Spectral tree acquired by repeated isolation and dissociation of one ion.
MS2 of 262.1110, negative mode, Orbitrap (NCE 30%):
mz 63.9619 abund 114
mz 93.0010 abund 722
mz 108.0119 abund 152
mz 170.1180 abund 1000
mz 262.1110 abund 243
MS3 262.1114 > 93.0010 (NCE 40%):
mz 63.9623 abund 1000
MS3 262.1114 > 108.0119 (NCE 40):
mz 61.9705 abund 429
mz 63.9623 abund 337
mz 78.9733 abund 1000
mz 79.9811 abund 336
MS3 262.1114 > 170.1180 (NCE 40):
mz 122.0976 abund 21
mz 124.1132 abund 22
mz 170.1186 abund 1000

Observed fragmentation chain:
C11H20NO4S- -(C9H15NO2)-> C2H5O2S-
C11H20NO4S- -(C9H14O2)-> C2H6NO2S-
C11H20NO4S- -(C2H4O2S)-> C9H16NO2-
Adduct: [M-H]-
Formula: C11H21NO4S
Smiles: C(C)S(=O)(=O)NC(CC1CCCCC1)C(=O)O
